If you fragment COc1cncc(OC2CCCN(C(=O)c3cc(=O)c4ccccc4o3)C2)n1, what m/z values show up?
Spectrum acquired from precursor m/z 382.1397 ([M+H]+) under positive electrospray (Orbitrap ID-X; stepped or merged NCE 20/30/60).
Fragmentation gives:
55.054=3.5 = C4H7+
82.065=7.5 = C5H8N+
89.038=13.6
117.034=3.0 = C8H5O+
121.028=7.7
127.050=2.8 = C5H7N2O2+
129.045=3.7 = C8H5N2+
131.049=6.9 = C9H7O+
136.076=3.0
147.044=4.0 = C9H7O2+
159.044=9.7
173.023=2.4 = C10H5O3+
202.050=2.6 = C11H8NO3+
228.102=13.9 = C14H14NO2+
256.097=100.0 = C15H14NO3+
382.140=9.5 = C20H20N3O5+
